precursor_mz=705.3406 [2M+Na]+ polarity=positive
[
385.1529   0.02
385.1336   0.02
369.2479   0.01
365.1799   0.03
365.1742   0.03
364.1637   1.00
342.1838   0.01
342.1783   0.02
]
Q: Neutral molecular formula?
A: C19H23N3O3
Q: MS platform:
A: Bruker timsTOF Pro 2
Q: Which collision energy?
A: 20 eV
